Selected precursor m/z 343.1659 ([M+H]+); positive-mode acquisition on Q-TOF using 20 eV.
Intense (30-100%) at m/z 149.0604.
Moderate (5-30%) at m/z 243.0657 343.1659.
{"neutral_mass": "342.1580", "precursor_ion": "C19H23N2O4+", "fragments": "149.0604 C9H9O2+", "formula": "C19H22N2O4", "rdbe": "10", "groups": "amide, secondary amine, benzene ring, piperidine, furan", "smiles": "C1CC(NCc2cccc3c2OCCO3)CCN1C(=O)c1ccoc1"}
